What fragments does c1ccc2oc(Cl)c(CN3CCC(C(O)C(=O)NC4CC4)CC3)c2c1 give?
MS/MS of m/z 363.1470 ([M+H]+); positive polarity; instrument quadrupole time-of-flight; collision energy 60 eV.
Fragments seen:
mz,intensity,formula
75.0234,6,C6H3+
101.0390,34,C8H5+
102.0467,42,C8H6+
129.0450,4,
131.0494,2,C9H7O+
137.0156,76,C8H6Cl+
158.0608,4,C10H8NO+
165.0105,100,C9H6ClO+
